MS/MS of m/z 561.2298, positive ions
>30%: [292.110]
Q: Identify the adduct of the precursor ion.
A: [2M+Na]+
Q: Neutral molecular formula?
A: C12H19N3O2S
Q: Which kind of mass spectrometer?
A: Bruker timsTOF Pro 2
Q: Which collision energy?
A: stepped 20/40/60 eV
Q: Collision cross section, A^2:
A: 223.4
